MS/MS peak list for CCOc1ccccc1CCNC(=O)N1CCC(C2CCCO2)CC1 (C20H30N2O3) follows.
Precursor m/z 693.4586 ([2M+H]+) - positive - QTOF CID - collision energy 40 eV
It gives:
138.1258: 5% C9H16N+, 156.1392: 27% C9H18NO+, 182.1188: 20% C10H16NO2+, 192.1019: 3% C11H14NO2+, 347.2343: 100% C20H31N2O3+
Collision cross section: 269.5
